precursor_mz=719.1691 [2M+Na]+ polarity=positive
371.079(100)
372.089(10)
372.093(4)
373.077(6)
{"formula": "C15H16N4O4S", "instrument": "Bruker timsTOF Pro 2", "collision_energy": "40 eV", "ccs": "254.1"}
